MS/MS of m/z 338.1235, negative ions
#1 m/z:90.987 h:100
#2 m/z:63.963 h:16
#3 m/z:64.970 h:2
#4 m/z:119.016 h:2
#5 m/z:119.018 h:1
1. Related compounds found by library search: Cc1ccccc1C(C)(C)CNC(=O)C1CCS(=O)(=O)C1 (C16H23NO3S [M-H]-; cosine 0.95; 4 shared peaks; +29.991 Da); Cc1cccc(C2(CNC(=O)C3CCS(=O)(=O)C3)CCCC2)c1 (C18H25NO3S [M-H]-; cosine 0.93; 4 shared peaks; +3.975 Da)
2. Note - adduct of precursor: [M-H]-
3. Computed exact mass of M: 339.1304
4. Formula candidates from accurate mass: C17H22FNO3S (+1.0 ppm), C14H23F2NO4S (-2.4 ppm), C20H21NO2S (+4.4 ppm), C11H21N3O9 (+8.8 ppm); 50 CHNOPSFCl formulas within 10 ppm
5. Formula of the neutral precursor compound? C17H22FNO3S
6. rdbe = 7
7. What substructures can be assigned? amide; sulfone; benzene ring; aryl fluoride
8. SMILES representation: O=C(NCC1(c2ccc(F)cc2)CCCC1)C1CCCS1(=O)=O
9. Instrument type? Bruker timsTOF Pro 2
10. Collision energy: 60 eV
11. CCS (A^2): 178.5
